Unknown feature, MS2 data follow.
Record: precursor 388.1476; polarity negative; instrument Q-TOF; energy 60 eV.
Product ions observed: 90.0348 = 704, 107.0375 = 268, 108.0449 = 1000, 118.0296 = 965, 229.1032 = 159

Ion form [M-H]-; neutral M computed as 388.1476 + 1.0073 = 389.1549.
Of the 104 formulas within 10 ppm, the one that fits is C20H21F2N3O3 (-0.6 ppm, RDBE 11).
Annotated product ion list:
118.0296 C7H4NO-, loss of C13H16F2N2O2
108.0449 C6H6NO-, loss of C14H14F2N2O2
107.0375 C6H5NO-, loss of C14H15F2N2O2
90.0348 C6H4N-, loss of C14H16F2N2O3
Bond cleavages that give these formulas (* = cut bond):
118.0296 *C(=O)Nc1ccccc1*
108.0449 *Nc1ccccc1O*
107.0375 *Nc1ccccc1O*
With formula C20H21F2N3O3, the structure that explains the spectrum is c1ccc(N2CCCC2=O)cc1NC(C)C(=O)Nc1ccccc1OC(F)F.
